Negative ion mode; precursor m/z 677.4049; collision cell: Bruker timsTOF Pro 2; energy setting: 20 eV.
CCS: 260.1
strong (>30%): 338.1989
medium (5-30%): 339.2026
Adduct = [2M-H]-
Formula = C19H25N5O
Fragments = 338.1989 C19H24N5O-
